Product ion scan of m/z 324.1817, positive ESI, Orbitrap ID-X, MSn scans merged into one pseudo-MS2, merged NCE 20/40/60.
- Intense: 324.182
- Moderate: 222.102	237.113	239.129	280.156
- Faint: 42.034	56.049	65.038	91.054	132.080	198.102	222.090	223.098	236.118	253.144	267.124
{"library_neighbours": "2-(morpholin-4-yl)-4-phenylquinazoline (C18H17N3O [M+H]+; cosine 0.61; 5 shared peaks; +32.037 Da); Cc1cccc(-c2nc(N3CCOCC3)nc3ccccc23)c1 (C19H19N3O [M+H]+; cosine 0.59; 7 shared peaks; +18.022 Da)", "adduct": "[M+H]+", "formula": "C18H21N5O", "precursor_ion": "C18H22N5O+", "fragments": "280.156 C16H18N5+; 239.129 C14H15N4+; 237.113 C14H13N4+; 223.098 C13H11N4+; 222.102 C14H12N3+; 91.054 C7H7+", "neutral_losses": "C4H9NO (morpholine) to 237.113", "groups": "benzene ring, morpholine, pyrazole", "smiles": "Cc1ccc(-n2nc3c(N4CCOCC4)nnc(C)c3c2C)cc1"}
